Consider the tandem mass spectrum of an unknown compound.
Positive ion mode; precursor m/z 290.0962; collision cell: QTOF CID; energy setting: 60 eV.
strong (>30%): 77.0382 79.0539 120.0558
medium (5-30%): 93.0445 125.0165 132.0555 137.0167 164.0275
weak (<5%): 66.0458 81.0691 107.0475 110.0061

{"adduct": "[M+H]+", "formula": "C14H15N3O2S", "groups": "ester, pyrazole, thiazole", "smiles": "C1CC1(OC(=O)c1csc(-c2cnn(C)c2)n1)C1CC1"}
